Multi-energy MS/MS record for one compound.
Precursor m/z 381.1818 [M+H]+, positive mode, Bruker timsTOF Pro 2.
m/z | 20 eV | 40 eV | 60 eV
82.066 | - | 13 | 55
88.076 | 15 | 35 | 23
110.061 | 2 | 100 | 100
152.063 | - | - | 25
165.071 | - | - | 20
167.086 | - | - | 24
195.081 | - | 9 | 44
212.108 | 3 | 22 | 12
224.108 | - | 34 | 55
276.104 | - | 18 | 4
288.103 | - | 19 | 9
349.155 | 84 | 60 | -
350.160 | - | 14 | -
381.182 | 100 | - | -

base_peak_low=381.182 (C22H25N2O4+); base_peak_high=110.061 (C6H8NO+)
Dominant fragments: 349.155 C21H21N2O3+, 288.103 C19H14NO2+, 276.104 C18H14NO2+, 224.108 C15H14NO+, 212.108 C14H14NO+, 195.081 C14H11O+, 167.086 C13H11+, 165.071 C13H9+. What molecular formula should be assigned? C22H24N2O4. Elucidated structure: COCCN1CC(C(=O)Nc2cccc(-c3ccc4c(c3)CCO4)c2)CC1=O.
